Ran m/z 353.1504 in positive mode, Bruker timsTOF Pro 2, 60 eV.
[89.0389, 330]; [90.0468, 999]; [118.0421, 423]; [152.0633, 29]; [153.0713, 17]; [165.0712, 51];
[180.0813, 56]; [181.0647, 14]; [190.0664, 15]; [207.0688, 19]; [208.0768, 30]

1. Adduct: [M+H]+
2. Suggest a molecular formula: C20H20N2O4
3. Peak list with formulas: 118.0421 C8H6O+; 90.0468 C7H6+; 89.0389 C7H5+
4. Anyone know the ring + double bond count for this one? 12
5. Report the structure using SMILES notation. N#Cc1ccccc1OCc1cccc(C(=O)N2CC(O)CC2CO)c1
